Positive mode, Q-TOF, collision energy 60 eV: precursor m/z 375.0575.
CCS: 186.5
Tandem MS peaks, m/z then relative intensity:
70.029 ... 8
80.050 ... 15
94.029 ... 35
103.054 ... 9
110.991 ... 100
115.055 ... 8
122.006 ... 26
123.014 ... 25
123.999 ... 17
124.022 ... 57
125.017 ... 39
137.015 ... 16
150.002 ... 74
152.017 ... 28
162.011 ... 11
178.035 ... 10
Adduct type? [M+H]+
Which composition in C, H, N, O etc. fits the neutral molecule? C18H15ClN2O3S
What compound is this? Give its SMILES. O=C(c1cnc(-c2ccco2)s1)N1CCOC(c2cccc(Cl)c2)C1
